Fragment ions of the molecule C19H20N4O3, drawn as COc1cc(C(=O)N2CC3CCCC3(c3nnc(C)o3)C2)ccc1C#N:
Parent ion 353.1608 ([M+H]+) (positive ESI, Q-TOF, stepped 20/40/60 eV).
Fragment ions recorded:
m/z	INTENSITY	label
77.0394	10.8	C6H5+
102.0342	7.1	C7H4N+
104.0502	6.1	C7H6N+
117.0216	27.4
132.0452	16.2	C8H6NO+
160.0399	91.2	C9H6NO2+
192.1140	3.8	C10H14N3O+
353.1615	100.0	C19H21N4O3+
Collision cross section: 189.1
